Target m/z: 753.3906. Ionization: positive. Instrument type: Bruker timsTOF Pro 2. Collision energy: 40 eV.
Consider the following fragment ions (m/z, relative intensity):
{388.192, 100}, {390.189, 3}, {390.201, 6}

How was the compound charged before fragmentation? [2M+Na]+
Give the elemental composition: C20H31NO3S
